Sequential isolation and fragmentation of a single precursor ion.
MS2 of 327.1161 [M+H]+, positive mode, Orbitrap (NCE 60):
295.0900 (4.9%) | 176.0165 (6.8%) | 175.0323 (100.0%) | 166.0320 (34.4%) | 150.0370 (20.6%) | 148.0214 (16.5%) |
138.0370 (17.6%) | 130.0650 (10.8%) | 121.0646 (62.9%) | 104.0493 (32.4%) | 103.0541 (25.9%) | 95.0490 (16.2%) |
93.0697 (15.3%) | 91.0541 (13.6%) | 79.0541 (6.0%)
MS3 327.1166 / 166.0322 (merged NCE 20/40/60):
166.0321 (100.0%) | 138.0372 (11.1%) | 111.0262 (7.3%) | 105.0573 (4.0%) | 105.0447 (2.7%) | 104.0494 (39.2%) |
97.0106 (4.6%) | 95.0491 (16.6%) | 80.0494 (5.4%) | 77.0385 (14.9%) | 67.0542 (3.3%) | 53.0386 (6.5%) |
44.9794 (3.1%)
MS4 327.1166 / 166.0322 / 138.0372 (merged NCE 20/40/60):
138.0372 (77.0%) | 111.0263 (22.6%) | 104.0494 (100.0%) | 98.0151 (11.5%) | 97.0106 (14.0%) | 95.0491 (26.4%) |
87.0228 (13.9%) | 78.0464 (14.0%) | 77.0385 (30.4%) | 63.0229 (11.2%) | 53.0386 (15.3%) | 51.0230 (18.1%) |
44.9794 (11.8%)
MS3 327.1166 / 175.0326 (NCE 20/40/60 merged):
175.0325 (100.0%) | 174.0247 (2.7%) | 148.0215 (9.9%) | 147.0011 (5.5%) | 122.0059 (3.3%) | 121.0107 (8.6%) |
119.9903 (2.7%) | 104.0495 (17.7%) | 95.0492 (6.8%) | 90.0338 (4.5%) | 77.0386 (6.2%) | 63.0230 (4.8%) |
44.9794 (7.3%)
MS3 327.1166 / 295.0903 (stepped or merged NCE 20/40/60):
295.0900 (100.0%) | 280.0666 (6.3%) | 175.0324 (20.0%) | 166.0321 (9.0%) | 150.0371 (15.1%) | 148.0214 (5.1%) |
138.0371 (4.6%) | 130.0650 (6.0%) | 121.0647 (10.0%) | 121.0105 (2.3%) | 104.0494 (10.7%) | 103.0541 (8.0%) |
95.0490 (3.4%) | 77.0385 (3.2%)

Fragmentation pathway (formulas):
C18H19N2O2S+, minus C9H12O2 gives C9H7N2S+
C18H19N2O2S+, minus CH4O gives C17H15N2OS+
{"formula": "C18H18N2O2S", "smiles": "c12c(Oc3ccc(CCOC)cc3)ncnc1sc1c2CCC1"}
